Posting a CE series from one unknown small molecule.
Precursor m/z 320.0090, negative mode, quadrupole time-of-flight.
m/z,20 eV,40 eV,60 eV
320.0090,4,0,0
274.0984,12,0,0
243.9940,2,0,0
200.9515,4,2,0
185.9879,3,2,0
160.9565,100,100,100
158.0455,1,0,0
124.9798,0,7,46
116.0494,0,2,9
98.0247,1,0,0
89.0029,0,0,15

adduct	[M-H]-
fragments	160.9565 C6H3Cl2O-, 124.9798 C6H2ClO-, 89.0029 C6HO-
formula	C12H13Cl2NO5
smiles	COCC(NC(=O)COc1ccc(Cl)cc1Cl)C(=O)O
name	2-[2-(2,4-dichlorophenoxy)acetamido]-3-methoxypropanoic acid
